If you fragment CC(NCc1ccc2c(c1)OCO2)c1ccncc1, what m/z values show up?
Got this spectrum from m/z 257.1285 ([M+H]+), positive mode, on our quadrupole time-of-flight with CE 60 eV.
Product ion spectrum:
<peaks>
77.039: 1.00 (C6H5+)
79.055: 0.13 (C6H7+)
80.050: 0.28 (C5H6N+)
94.066: 0.11 (C6H8N+)
105.034: 0.19 (C7H5O+)
106.066: 0.02 (C7H8N+)
135.045: 0.44 (C8H7O2+)
</peaks>
Ion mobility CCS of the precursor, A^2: 159.5
